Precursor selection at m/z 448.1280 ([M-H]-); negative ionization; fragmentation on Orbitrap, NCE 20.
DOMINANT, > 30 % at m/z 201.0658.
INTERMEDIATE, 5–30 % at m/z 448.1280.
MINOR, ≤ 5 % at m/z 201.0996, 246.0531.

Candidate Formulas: C23H29ClNO2PS (+1.7 ppm), C15H25F2NO12 (+1.8 ppm), C22H19F4N3O3 (-2.2 ppm), C15H25ClF4N5O2P (-4.0 ppm), C13H29FN5O5PS2 (+4.7 ppm); 120 CHNOPSFCl formulas within 5 ppm
Formula: C22H19F4N3O3
Smiles: COc1ccc(-c2ccc(=O)n(CCCC(=O)Nc3ccc(F)c(C(F)(F)F)c3)n2)cc1
